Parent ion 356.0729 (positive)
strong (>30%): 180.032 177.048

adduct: [M+H]+
formula: C17H14ClN5S
smiles: N#Cc1cnc(N2CCN(c3nc4ccccc4s3)CC2)c(Cl)c1
instrument: Orbitrap ID-X
collision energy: 45% (normalized)
